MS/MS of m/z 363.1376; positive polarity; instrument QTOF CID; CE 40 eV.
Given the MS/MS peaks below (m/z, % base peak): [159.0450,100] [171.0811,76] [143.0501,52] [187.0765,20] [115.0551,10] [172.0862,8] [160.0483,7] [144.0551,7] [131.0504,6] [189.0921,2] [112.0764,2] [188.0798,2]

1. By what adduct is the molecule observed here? [M+H]+
2. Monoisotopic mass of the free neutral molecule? 362.1300
3. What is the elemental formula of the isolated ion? C18H23N2O4S+
4. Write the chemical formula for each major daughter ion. 171.0811 C12H11O+, 143.0501 C10H7O+, 115.0551 C9H7+
5. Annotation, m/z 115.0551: C9H7+
6. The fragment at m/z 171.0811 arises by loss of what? C6H12N2O3S
7. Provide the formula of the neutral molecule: C18H22N2O4S
8. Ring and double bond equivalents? 9
9. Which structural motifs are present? lactam; sulfonamide; benzene ring
10. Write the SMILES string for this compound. CCOc1ccc(S(=O)(=O)NC2CCN(C)C(=O)C2)c2ccccc12
